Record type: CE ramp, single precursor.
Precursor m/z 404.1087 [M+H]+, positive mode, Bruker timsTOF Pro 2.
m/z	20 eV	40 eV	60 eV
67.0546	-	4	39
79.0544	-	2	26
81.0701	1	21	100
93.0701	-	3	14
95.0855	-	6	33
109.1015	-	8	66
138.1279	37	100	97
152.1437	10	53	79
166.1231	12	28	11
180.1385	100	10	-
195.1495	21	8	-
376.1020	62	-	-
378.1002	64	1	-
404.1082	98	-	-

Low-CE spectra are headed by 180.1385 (C11H18NO+); high-CE spectra are headed by 81.0701 (C6H9+).
- Fragment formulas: 180.1385 C11H18NO+; 166.1231 C10H16NO+; 152.1437 C10H18N+; 138.1279 C9H16N+; 109.1015 C8H13+; 95.0855 C7H11+; 93.0701 C7H9+; 81.0701 C6H9+
- Best-fit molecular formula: C18H22BrN5O
- Resolved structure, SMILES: C1CCCC2CN(C(=O)Cn3nnc(-c4ccc(Br)cc4)n3)CCC12
